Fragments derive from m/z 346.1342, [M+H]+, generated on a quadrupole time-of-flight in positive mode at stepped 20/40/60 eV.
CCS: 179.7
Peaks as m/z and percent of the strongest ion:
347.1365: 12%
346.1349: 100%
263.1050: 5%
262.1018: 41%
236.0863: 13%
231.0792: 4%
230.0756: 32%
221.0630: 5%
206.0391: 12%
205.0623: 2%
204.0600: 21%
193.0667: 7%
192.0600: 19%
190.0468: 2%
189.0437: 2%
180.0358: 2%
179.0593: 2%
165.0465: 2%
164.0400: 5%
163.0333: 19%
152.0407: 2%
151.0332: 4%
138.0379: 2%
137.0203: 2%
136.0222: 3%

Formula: C16H19N5O2S
Name: 2-[(2R,4S)-1-{2,5-dimethylthieno[2,3-d]pyrimidin-4-yl}-4-methoxypyrrolidin-2-yl]-5-methyl-1,3,4-oxadiazole
Smiles: COC1CC(c2nnc(C)o2)N(c2nc(C)nc3scc(C)c23)C1
